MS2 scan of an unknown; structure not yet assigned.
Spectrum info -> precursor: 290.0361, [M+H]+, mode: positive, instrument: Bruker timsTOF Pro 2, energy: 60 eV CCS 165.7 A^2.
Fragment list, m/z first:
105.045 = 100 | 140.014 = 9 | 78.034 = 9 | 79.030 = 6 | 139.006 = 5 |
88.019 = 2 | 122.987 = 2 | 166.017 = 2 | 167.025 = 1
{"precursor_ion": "C10H13ClN3O3S+", "formula": "C10H12ClN3O3S", "rdbe": "6", "groups": "methoxy, aniline nitrogen, sulfonamide, benzene ring, pyrazole, aryl chloride", "smiles": "COCCS(=O)(=O)Nc1ccc2[nH]ncc2c1Cl"}
